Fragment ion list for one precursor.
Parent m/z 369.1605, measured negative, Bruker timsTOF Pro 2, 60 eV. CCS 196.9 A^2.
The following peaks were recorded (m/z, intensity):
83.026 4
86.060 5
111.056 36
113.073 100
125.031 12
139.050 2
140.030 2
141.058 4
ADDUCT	[M+HCOO]-
FORMULA	C15H24N4O2S
NAME	2-({[1-(4-tert-butyl-1,3-thiazol-2-yl)ethyl]carbamoyl}amino)-N-cyclopropylacetamide
SMILES	CC(NC(=O)NCC(=O)NC1CC1)c1nc(C(C)(C)C)cs1
